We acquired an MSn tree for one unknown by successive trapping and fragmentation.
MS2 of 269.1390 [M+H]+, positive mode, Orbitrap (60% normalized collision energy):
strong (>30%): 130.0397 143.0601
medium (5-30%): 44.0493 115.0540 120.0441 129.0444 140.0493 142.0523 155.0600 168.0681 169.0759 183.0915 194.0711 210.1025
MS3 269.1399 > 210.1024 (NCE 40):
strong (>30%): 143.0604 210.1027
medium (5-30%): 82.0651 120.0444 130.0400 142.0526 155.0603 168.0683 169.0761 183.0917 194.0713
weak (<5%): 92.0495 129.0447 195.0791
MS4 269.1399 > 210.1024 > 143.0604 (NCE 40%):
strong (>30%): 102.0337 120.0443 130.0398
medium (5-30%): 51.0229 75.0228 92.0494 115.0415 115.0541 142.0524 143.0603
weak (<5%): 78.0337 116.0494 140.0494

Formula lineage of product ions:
C15H17N4O+ -(C2H5NO)-> C13H12N3+
What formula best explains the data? C15H16N4O. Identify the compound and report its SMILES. CC(=O)NC(C)c1cnn(-c2ccc(C#N)cc2)c1C.
